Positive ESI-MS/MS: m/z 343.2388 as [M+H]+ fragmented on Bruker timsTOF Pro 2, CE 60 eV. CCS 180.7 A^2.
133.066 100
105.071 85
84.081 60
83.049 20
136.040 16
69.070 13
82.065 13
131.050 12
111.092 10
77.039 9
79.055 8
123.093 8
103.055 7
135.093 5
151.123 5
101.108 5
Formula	C21H30N2O2
Fragments	133.066 C9H9O+; 131.050 C9H7O+; 111.092 C6H11N2+; 105.071 C8H9+; 84.081 C5H10N+; 83.049 C5H7O+; 82.065 C5H8N+; 69.070 C5H9+
Smiles	C(C(=O)NC1CCN(CC=C(C)C)CC1)C1CCOc2ccccc21
